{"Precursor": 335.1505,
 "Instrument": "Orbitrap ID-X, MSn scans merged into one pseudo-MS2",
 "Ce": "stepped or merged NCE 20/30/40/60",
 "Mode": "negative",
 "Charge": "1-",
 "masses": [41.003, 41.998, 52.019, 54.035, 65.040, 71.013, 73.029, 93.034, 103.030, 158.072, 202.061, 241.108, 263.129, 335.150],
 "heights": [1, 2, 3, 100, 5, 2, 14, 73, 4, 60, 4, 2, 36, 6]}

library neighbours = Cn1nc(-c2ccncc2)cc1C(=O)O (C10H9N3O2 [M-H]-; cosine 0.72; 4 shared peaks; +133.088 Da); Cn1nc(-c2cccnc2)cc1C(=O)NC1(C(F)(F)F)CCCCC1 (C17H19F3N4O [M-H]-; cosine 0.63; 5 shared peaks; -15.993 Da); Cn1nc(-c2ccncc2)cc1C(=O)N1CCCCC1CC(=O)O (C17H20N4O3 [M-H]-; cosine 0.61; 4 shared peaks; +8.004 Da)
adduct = [M-H]-
formula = C19H20N4O2
rdbe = 12
smiles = CC(Oc1ccccc1)C(=O)NCc1cc(-c2ccncc2)nn1C
